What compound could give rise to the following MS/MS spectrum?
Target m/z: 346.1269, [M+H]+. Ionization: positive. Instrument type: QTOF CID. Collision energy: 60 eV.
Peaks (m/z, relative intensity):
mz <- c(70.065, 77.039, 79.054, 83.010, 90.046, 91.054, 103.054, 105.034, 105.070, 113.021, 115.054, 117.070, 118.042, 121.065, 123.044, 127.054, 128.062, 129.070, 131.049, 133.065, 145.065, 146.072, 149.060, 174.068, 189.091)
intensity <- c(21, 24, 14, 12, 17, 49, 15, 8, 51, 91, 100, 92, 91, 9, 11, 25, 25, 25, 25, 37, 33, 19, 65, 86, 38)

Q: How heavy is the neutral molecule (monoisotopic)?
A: 345.1188
Q: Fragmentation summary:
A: 117.070 C9H9+, 115.054 C9H7+, 113.021 C3H4F3O+
Q: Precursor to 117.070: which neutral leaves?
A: C7H10F3NO4
Q: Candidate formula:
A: C16H18F3NO4
Q: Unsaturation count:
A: 7
Q: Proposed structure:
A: O=C(COCC(F)(F)F)N1CCCC1c1cccc2c1OCCO2
